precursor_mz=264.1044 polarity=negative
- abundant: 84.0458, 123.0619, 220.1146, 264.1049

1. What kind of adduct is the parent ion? [M-H]-
2. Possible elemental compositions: C14H16FNO3 (+1.0 ppm), C11H17F2NO4 (-3.3 ppm), C7H13F2N7O2 (+6.8 ppm), C12H13F2N5 (-8.4 ppm); 16 CHNOPSFCl formulas within 10 ppm
3. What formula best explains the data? C14H16FNO3
4. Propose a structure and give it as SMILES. Cc1cc(F)ccc1CCNC(=O)C1(C(=O)O)CC1
5. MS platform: Bruker timsTOF Pro 2
6. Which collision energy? 20 eV
7. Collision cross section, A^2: 166.2
